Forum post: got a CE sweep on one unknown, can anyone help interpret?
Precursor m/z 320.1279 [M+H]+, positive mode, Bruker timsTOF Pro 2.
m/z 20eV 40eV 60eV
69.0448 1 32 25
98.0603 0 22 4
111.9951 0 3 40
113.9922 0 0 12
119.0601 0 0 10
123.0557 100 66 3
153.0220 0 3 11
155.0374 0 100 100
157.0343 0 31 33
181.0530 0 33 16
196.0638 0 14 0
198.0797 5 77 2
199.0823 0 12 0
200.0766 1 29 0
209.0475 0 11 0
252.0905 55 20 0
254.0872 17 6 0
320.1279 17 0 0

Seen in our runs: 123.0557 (C6H7N2O+) tops the low-energy scan, 155.0374 (C7H8ClN2+) tops the high-energy scan.
Can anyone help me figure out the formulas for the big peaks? 252.0905 C12H15ClN3O+, 209.0475 C10H10ClN2O+, 198.0797 C9H13ClN3+, 196.0638 C9H11ClN3+, 181.0530 C9H10ClN2+, 155.0374 C7H8ClN2+, 153.0220 C7H6ClN2+, 123.0557 C6H7N2O+. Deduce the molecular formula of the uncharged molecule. C15H18ClN5O. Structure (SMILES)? O=C(CCn1cccn1)N1CCN(c2ccc(Cl)cn2)CC1.
